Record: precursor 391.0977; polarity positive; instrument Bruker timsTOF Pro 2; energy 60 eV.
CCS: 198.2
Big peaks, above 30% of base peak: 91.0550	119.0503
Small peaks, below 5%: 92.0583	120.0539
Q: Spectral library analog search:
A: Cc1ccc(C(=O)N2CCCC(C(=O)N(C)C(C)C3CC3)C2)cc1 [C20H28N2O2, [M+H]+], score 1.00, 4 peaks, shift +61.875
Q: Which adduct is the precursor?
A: [M+H]+
Q: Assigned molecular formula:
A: C20H20Cl2N2O2
Q: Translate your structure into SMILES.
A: Cc1ccc(C(=O)N2CCC(C(=O)Nc3ccc(Cl)c(Cl)c3)CC2)cc1
Q: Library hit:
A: N-(3,4-dichlorophenyl)-1-(4-methylbenzoyl)piperidine-4-carboxamide
